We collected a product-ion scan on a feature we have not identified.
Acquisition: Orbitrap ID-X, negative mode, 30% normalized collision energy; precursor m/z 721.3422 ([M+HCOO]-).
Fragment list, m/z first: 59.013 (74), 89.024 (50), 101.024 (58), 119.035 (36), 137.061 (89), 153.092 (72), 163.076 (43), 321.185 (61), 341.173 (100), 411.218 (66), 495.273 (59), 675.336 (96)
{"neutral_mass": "676.3459", "precursor_ion": "C37H53O14-", "fragments": "675.336 C36H51O12-; 495.273 C30H39O6-; 411.218 C25H31O5-; 341.173 C21H25O4-; 321.185 C22H25O2-; 153.092 C9H13O2-; 137.061 C8H9O2-; 59.013 C2H3O2-", "neutral_losses": "CH2O2 (formic acid from the adduct) to 675.336", "diagnostic_ions": "59.013 = acetate or sugar cross-ring ion", "formula": "C36H52O12", "rdbe": "11", "class": "Lipids and lipid-like molecules > Steroids and steroid derivatives > Steroidal glycosides", "np_class": "Terpenoids; Triterpenoids; Cucurbitane triterpenoids", "groups": "ketone, alcohol, glycoside, steroid-type tetracycle", "smiles": "CC(C)(O)C=CC(=O)C(C)(O)C1C(O)CC2(C)C3CC=C4C(C=C(OC5OC(CO)C(O)C(O)C5O)C(=O)C4(C)C)C3(C)C(=O)CC12C", "name": "Cucurbitacine I glucoside"}
